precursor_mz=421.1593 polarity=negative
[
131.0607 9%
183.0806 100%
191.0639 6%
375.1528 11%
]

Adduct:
[M+HCOO]-
Which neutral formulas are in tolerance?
C23H24N2OS (+0.4 ppm), C11H24F3N6O3P (+3.0 ppm), C16H28ClF3O4 (-4.6 ppm); 50 CHNOPSFCl formulas within 5 ppm
Which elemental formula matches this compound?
C23H24N2OS
Note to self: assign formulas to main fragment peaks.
375.1528 C23H23N2OS-, 191.0639 C10H11N2S-
What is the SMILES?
c1ccc(NC(S)=NCCOc2ccccc2Cc2ccccc2)c(C)c1
Instrument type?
Orbitrap ID-X
Collision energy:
15% (normalized)
